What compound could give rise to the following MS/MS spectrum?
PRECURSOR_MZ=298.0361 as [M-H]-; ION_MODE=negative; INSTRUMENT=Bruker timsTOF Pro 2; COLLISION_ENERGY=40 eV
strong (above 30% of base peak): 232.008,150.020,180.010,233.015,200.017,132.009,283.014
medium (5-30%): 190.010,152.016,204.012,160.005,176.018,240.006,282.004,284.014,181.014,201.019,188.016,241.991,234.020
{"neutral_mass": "299.0428", "precursor_ion": "C13H10F2NO3S-", "fragments": "283.014 C12H7F2NO3S-, 233.015 C11H7NO3S-, 232.008 C11H6NO3S-, 200.017 C8H4F2NO3-, 180.010 C8H3FNO3-", "neutral_losses": "CH3 (a methyl radical) to 283.014", "formula": "C13H11F2NO3S", "rdbe": "8", "groups": "amide; methoxy; benzene ring; thiophene", "smiles": "COc1ccc(NC(=O)c2ccsc2)cc1OC(F)F", "name": "N-[3-(difluoromethoxy)-4-methoxyphenyl]thiophene-3-carboxamide"}
